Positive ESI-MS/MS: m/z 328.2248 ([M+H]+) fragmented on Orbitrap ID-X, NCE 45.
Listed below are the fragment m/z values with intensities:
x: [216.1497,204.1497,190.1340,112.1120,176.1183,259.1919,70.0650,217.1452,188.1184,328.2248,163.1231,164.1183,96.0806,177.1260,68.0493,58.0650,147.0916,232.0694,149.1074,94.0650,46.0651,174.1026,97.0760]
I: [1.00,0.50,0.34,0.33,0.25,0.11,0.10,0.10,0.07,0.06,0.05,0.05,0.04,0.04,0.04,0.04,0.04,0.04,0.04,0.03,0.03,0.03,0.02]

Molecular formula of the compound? C17H25N7. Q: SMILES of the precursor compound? Cc1nc(C2CC2)nc(N2CCN(CCn3ccnn3)CC2)c1C. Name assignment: 2-cyclopropyl-4,5-dimethyl-6-{4-[2-(1H-1,2,3-triazol-1-yl)ethyl]piperazin-1-yl}pyrimidine.
